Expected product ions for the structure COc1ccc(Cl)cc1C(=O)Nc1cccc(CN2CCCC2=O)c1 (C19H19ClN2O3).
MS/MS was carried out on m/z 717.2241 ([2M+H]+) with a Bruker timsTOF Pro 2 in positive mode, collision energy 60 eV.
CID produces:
98.0607(7) [C5H8NO+]
132.0450(10) [C8H6NO+]
169.0054(29) [C8H6ClO2+]
231.0566(6)
239.0937(28)
259.0393(5)
274.0633(100) [C15H13ClNO2+]
341.1047(10) [C19H18ClN2O2+]
359.1151(8) [C19H20ClN2O3+]
